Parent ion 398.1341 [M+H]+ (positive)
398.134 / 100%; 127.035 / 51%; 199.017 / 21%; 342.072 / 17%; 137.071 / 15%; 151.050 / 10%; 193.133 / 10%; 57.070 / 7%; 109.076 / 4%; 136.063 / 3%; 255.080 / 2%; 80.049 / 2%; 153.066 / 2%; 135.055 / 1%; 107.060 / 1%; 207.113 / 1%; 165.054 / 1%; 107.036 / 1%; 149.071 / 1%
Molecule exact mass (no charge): 397.1272. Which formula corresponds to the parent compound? C18H21F2N3O3S. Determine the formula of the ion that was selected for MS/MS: C18H22F2N3O3S+. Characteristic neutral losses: C4H8 (butene) to 342.072. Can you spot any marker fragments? 57.070 = butyl cation. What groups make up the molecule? lactam, sulfonamide, benzene ring, aryl fluoride. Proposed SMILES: CC(C)CN1CCn2cc(S(=O)(=O)NCc3ccc(F)cc3F)cc2C1=O. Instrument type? Orbitrap ID-X. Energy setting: NCE 20/45/60 merged.
